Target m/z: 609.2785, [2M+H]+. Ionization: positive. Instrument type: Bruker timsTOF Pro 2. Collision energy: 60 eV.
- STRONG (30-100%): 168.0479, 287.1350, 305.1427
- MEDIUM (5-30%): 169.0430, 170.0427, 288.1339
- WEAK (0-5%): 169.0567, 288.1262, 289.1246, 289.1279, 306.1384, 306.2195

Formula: C15H20N4OS
Fragments: 305.1427 C15H21N4OS+; 169.0430 C7H9N2OS+; 168.0479 C8H10NOS+
Smiles: CC(C)Cc1nc(C(=O)Nc2cc(C3CC3C)n[nH]2)cs1
